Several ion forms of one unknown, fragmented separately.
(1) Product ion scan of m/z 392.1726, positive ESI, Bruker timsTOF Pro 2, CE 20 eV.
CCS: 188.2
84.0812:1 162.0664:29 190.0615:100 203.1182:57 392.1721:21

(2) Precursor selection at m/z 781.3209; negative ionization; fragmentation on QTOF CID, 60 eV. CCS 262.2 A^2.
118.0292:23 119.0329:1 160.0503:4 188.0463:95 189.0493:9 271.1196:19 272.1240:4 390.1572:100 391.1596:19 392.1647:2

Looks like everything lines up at 391.1653 from 392.1726 as [M+H]+, 391.1641 from 781.3209 as [2M-H]- neutral.
1. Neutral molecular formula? C21H21N5O3
2. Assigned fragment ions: from the [2M-H]- precursor, 390.1572 C21H20N5O3-; 271.1196 C14H15N4O2-; 188.0463 C9H6N3O2-; 160.0503 C8H6N3O-; 118.0292 C7H4NO-
3. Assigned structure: c1(OC2CCN(C(=O)Cc3c(C)[nH]c4ccnn4c3=O)CC2)cccc(C#N)c1
